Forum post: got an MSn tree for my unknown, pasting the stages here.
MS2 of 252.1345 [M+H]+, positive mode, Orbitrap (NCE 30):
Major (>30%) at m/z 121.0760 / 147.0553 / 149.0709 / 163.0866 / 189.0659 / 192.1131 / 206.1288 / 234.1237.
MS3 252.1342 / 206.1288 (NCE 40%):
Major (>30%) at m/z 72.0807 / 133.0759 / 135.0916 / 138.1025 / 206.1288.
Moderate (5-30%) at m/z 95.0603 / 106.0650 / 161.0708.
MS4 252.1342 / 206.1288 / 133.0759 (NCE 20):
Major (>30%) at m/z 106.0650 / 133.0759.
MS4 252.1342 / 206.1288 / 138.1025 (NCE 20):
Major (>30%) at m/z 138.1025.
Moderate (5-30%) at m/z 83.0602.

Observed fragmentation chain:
C12H18N3O3+, minus CH2O2 gives C11H16N3O+, minus C3H7NO gives C8H9N2+
C12H18N3O3+, minus CH2O2 gives C11H16N3O+, minus C4H4O gives C7H12N3+
Formula: C12H17N3O3
Smiles: CCN1C(=O)CCC(C(=O)O)C1c1cnn(C)c1
